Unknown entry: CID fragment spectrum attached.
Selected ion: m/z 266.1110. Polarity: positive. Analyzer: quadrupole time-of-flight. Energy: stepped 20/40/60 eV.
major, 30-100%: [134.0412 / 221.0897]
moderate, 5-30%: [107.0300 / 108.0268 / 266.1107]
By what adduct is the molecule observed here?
[M+H]+
Formula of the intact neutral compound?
C13H13F2N3O
Putative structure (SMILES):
N#Cc1cc(CN2CC(F)CC2C(N)=O)ccc1F
